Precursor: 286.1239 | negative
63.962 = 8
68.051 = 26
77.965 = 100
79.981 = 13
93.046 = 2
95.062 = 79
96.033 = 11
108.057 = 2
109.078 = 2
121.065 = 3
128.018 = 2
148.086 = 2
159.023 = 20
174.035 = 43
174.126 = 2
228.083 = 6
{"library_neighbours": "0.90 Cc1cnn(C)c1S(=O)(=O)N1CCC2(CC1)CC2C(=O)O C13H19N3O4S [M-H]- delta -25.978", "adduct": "[M-H]-", "candidate_formulas": "C12H19ClFN5 (-0.4 ppm), C12H21N3O3S (+2.8 ppm), C11H23ClFNO4 (+4.2 ppm), C14H19F2NO3 (-7.4 ppm); 26 CHNOPSFCl formulas within 10 ppm", "formula": "C12H21N3O3S", "fragments": "174.035 C5H8N3O2S-; 95.062 C5H7N2-; 77.965 NO2S-", "smiles": "CCC1(NS(=O)(=O)c2c(C)cnn2C)CCOCC1", "name": "N-(4-ethyloxan-4-yl)-1,4-dimethyl-1H-pyrazole-5-sulfonamide", "instrument": "Bruker timsTOF Pro 2", "collision_energy": "60 eV", "ccs": "159.7"}
